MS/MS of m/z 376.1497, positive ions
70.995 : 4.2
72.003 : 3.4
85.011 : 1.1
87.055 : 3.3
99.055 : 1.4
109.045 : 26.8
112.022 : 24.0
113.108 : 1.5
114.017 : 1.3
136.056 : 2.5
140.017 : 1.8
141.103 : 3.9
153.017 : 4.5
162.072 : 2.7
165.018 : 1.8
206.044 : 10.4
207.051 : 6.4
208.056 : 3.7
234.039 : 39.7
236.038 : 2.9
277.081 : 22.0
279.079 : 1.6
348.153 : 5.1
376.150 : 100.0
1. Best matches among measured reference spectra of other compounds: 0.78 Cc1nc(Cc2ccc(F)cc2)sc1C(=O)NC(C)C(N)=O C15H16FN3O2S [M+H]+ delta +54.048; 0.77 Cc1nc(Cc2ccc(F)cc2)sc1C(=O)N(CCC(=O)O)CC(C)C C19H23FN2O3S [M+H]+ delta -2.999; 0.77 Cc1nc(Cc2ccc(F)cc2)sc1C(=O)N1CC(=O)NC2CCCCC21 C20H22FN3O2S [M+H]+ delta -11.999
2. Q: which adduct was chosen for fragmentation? [M+H]+
3. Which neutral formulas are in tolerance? C19H22FN3O2S (+2.0 ppm), C14H17N9O4 (+5.5 ppm), C16H18FN7O3 (-8.2 ppm); 96 CHNOPSFCl formulas within 10 ppm
4. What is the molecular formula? C19H22FN3O2S
5. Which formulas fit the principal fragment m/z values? 277.081 C14H14FN2OS+; 234.039 C12H9FNOS+; 206.044 C11H9FNS+; 112.022 C5H6NS+; 109.045 C7H6F+
6. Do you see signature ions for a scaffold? 109.045 = fluorobenzyl
7. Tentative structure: CCCC1C(=O)NCCN1C(=O)c1sc(Cc2ccc(F)cc2)nc1C
8. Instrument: Bruker timsTOF Pro 2
9. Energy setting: 20/40/60 eV combined
10. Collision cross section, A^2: 191.0
